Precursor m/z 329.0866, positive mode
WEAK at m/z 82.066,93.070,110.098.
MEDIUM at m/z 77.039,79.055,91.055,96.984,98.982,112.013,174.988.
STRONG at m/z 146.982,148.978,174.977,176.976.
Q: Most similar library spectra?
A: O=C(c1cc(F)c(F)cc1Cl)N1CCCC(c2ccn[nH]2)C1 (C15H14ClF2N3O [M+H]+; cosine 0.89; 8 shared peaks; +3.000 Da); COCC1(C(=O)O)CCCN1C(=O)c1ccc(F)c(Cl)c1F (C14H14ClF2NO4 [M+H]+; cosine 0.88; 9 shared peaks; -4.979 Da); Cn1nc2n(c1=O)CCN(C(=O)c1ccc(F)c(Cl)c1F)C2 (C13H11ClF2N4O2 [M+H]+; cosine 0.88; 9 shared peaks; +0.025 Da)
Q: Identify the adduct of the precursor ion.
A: [M+H]+
Q: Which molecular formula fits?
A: C15H15ClF2N2O2
Q: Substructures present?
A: amide, lactam, benzene ring, aryl fluoride, aryl chloride
Q: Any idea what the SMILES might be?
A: O=C1CCC(NC(=O)c2c(F)ccc(F)c2Cl)C(C2CC2)N1
Q: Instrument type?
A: Bruker timsTOF Pro 2
Q: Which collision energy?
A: 60 eV
Q: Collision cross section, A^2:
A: 171.9
